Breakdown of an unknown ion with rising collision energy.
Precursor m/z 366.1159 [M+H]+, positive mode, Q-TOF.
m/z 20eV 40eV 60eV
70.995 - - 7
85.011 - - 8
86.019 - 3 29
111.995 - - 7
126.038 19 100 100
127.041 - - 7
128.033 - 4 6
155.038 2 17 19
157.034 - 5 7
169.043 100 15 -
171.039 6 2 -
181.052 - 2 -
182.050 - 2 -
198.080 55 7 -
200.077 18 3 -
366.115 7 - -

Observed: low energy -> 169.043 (C7H9N2OS+) base peak; high energy -> 126.038 (C6H8NS+) base peak.
- Give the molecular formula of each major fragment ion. 198.080 C9H13ClN3+, 169.043 C7H9N2OS+, 155.038 C7H8ClN2+, 126.038 C6H8NS+
- What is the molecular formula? C16H20ClN5OS
- Molecular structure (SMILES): c1(N2CCN(C(=O)NCc3nc(C)c(C)s3)CC2)ccc(Cl)cn1
